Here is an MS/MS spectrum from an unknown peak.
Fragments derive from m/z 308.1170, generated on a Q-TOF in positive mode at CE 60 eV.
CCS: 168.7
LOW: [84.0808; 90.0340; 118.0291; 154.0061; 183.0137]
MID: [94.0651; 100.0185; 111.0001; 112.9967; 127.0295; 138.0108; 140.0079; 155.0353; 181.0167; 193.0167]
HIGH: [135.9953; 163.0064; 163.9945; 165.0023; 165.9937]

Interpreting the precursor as [M+H]+ gives M = 308.1170 - 1.0073, i.e. 307.1097 Da.
formula_candidates=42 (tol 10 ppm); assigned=C15H18ClN3O2; error=+3.2 ppm; rdbe=8
Peak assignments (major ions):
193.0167 C9H6ClN2O+, loss of C6H13NO
181.0167 C8H6ClN2O+, loss of C7H13NO
163.0064 C8H4ClN2+, loss of C7H15NO2
127.0295 C8H3N2+, loss of C7H16ClNO2
94.0651 C6H8N+, loss of C9H11ClN2O2
Output: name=8-chloro-3-{3-[cyclopropyl(methyl)amino]-2-hydroxypropyl}-3,4-dihydroquinazolin-4-one; formula=C15H18ClN3O2; smiles=CN(CC(O)Cn1cnc2c(Cl)cccc2c1=O)C1CC1
